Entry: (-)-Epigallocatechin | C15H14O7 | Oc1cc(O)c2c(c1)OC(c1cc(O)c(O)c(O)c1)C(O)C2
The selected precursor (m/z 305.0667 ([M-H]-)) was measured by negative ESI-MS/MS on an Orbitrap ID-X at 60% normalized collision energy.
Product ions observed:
57.0342/38|69.0342/10|81.0342/16|83.0135/14|93.0342/12|95.0135/10|95.0498/11|97.0291/13|109.0291/42|111.0447/14|121.0292/10|123.0084/15|124.0163/20|125.0241/100|137.0241/33|138.0318/8|139.0397/31|164.0112/11|165.0190/7|167.0346/8
